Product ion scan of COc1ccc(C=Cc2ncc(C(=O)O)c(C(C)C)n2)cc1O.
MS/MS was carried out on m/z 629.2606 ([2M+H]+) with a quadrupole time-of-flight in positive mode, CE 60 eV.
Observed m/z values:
S [> 30 %]	315.134
M [5–30 %]	299.102, 244.039, 122.059, 96.080, 94.065, 91.053
CCS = 254.8
